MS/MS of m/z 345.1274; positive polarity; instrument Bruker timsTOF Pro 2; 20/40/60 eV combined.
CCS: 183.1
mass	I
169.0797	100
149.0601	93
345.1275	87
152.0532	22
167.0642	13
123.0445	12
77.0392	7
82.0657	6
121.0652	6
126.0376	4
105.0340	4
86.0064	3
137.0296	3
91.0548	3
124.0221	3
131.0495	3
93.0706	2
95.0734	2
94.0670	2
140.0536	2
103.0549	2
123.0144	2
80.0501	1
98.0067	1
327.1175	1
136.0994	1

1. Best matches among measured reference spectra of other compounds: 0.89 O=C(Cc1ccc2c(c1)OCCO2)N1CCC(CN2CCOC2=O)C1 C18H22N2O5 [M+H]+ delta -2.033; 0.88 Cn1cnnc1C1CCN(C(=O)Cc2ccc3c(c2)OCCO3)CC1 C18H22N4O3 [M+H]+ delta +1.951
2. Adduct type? [M+H]+
3. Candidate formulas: C18H17F5O (+0.5 ppm), C18H20N2O3S (+1.9 ppm), C15H21F5OS (-9.3 ppm); 81 CHNOPSFCl formulas within 10 ppm
4. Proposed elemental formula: C18H20N2O3S
5. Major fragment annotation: 169.0797 C8H13N2S+, 167.0642 C8H11N2S+, 152.0532 C8H10NS+, 149.0601 C9H9O2+, 123.0445 C7H7O2+, 121.0652 C8H9O+, 82.0657 C5H8N+, 77.0392 C6H5+
6. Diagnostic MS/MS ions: 77.0392 = phenyl
7. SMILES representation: O=C(Cc1ccc2c(c1)OCCO2)N1CCC(c2nccs2)CC1
8. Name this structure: 2-(2,3-dihydro-1,4-benzodioxin-6-yl)-1-[4-(1,3-thiazol-2-yl)piperidin-1-yl]ethan-1-one
